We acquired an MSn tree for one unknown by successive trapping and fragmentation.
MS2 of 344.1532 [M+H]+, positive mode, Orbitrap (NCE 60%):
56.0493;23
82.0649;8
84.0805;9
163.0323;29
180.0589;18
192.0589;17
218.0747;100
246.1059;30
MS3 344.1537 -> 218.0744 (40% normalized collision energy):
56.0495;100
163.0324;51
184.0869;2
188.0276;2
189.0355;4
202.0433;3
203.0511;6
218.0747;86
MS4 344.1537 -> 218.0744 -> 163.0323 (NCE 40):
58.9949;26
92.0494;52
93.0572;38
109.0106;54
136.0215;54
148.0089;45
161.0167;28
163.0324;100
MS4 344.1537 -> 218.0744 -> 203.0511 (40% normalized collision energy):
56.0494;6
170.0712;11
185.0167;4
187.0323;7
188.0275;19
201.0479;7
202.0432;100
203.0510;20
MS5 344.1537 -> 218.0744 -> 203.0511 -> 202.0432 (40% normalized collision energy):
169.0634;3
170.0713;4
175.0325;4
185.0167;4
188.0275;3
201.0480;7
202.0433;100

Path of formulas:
C17H22N5OS+ -(C6H10N2O)-> C11H12N3S+ -(C3H5N)-> C8H7N2S+
C17H22N5OS+ -(C6H10N2O)-> C11H12N3S+ -(CH3)-> C10H9N3S+ -(H)-> C10H8N3S+
1. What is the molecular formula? C17H21N5OS
2. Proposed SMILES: c1(N2CCCCC2c2noc(CC)n2)ncnc2sc(C)c(C)c12
